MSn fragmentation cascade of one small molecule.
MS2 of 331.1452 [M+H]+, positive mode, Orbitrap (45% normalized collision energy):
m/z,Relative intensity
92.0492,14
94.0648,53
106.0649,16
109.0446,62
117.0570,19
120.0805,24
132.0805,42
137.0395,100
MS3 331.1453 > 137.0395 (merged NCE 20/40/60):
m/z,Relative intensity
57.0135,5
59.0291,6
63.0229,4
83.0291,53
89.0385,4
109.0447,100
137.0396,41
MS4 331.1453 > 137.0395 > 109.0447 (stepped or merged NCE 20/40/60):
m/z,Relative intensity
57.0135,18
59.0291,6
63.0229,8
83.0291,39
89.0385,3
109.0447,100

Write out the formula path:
C18H20FN2O3+ -(C10H14N2O2)-> C8H6FO+ -(CO)-> C7H6F+
{"formula": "C18H19FN2O3", "smiles": "O=C(NCC(CO)Cc1cccnc1)C1Cc2cc(F)ccc2O1"}
